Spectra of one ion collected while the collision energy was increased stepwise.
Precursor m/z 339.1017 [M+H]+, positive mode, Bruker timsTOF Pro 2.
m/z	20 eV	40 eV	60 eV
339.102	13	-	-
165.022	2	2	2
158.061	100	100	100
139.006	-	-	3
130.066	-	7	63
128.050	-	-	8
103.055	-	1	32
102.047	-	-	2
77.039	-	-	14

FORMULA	C18H15ClN4O
SMILES	Cn1cc(C(=O)NCc2cn3cc(Cl)ccc3n2)c2ccccc21
